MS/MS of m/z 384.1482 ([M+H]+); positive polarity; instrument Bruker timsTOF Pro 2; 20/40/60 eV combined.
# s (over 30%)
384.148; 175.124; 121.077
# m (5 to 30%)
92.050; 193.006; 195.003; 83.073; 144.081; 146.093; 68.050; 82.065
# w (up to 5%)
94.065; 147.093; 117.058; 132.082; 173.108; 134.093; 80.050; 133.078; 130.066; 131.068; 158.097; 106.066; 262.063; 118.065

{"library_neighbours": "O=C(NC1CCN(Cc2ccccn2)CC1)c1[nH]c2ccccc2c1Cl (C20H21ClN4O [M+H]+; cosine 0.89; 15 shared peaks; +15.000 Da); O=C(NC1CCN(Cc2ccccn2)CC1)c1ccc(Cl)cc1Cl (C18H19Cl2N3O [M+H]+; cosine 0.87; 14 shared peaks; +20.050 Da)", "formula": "C21H22ClN3O2", "groups": "amide; tertiary amine; benzene ring; pyridine; piperidine; furan; aryl chloride", "name": "7-chloro-3-methyl-N-{1-[(pyridin-2-yl)methyl]piperidin-4-yl}-1-benzofuran-2-carboxamide", "smiles": "Cc1c(C(=O)NC2CCN(Cc3ccccn3)CC2)oc2c(Cl)cccc12"}
